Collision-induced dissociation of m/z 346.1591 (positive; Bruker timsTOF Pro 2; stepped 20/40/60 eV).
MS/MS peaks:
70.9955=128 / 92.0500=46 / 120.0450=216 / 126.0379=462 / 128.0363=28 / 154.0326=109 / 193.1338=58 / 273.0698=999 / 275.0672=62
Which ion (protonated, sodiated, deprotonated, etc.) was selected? [M+H]+. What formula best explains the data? C18H23N3O2S. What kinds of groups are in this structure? amide; benzene ring; thiazole. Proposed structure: CCc1nc(CC(=O)Nc2ccccc2C(=O)NC(C)CC)cs1.
